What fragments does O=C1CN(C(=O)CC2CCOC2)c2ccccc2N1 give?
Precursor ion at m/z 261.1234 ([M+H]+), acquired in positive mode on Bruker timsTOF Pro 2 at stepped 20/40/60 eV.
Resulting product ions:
30-100%: 119.061 / 147.056 / 149.072 | 5-30%: 69.034 / 92.050 / 94.066 / 113.060 / 121.077 / 132.069 / 261.124 | 0-5%: 77.039 / 93.057 / 131.062 / 175.051 / 233.129
Ion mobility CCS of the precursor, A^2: 157.2
